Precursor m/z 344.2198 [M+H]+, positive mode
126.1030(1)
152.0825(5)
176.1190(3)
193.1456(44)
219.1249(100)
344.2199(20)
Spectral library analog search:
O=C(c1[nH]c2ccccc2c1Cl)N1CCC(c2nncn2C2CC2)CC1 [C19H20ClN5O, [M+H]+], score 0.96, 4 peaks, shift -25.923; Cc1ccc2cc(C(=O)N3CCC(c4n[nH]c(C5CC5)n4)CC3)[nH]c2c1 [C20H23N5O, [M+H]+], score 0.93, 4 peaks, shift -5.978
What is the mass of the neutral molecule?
343.2121
Candidate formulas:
C17H25N7O (+1.4 ppm), C17H33N3S2 (+2.7 ppm), C11H30ClN7O3 (+7.7 ppm), C16H32F3NOS (-9.2 ppm), C18H30FNO4 (-9.8 ppm); 24 CHNOPSFCl formulas within 10 ppm
MolecularFormula:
C17H25N7O
For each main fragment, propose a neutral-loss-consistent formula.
219.1249 C11H15N4O+, 193.1456 C10H17N4+, 152.0825 C7H10N3O+
Can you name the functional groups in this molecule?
urea, piperidine, pyrazole
Can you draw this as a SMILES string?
Cc1ccc(N2CCCC(NC(=O)Nc3ccn(C(C)C)n3)C2)nn1
Which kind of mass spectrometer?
Bruker timsTOF Pro 2
Energy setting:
20 eV
CCS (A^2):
183.5
